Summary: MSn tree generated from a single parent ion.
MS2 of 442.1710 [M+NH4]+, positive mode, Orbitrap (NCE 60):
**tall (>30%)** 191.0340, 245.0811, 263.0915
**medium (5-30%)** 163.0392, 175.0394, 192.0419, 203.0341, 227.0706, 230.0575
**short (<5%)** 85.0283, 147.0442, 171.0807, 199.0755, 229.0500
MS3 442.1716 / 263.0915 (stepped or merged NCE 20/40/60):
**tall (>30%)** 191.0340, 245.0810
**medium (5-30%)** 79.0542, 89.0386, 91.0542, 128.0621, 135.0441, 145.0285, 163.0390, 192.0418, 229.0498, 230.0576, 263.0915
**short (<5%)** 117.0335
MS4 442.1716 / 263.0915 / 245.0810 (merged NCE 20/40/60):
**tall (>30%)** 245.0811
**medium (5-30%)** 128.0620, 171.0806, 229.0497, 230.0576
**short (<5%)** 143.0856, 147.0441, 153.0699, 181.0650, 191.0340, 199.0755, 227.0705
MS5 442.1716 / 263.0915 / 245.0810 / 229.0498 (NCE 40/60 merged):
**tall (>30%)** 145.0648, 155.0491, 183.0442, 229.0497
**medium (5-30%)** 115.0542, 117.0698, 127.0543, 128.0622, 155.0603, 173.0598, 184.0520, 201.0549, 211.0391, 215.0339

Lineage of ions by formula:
C20H28NO10+, minus C6H13NO5 gives C14H15O5+, minus H2O gives C14H13O4+, minus CH4 gives C13H9O4+
FORMULA	C20H24O10
SMILES	CC(C)(OC1OC(CO)C(O)C(O)C1O)C1Cc2cc3ccc(=O)oc3c(O)c2O1
NAME	Isorutarin
